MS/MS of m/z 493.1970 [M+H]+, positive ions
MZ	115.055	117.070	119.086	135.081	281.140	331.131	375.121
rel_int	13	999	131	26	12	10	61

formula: C27H28N2O7
class: Pyridines and derivatives / Hydropyridines
smiles: COCCOC(=O)C1=C(C)NC(C)=C(C(=O)OCC=Cc2ccccc2)C1c1cccc([N+](=O)[O-])c1
name: cilnidipine
instrument: Orbitrap ID-X
collision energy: 15% (normalized)
